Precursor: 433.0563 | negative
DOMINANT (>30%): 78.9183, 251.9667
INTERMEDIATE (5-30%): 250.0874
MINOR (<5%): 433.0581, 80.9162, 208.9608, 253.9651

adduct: [M-H]-
formula: C23H19BrN2O2
smiles: O=C(Nc1ccccc1Br)C1CC(=O)N(c2ccc3c4c(cccc24)CC3)C1
instrument: Orbitrap ID-X
collision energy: NCE 30%
